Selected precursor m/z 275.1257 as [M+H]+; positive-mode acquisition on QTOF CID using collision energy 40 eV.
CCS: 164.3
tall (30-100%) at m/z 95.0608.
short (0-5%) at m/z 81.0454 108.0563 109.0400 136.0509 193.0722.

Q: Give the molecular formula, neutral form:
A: C12H14N6O2
Q: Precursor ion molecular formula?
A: C12H15N6O2+
Q: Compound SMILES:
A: Cn1nccc1Cn1cnc2c1c(=O)n(C)c(=O)n2C
Q: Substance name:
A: 1,3-dimethyl-7-[(1-methyl-1H-pyrazol-5-yl)methyl]-2,3,6,7-tetrahydro-1H-purine-2,6-dione
